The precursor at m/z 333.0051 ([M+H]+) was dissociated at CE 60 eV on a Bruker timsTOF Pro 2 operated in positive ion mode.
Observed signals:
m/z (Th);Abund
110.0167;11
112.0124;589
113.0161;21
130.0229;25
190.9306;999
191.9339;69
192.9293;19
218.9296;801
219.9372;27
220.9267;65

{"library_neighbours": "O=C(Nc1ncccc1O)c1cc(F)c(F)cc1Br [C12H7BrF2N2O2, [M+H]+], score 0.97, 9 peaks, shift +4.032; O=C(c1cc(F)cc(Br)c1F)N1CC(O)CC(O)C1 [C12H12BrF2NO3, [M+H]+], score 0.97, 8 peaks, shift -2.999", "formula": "C12H11BrF2N2O2", "precursor_ion": "C12H12BrF2N2O2+", "smiles": "CC1(C(N)=O)CN(C(=O)c2cc(F)cc(Br)c2F)C1"}
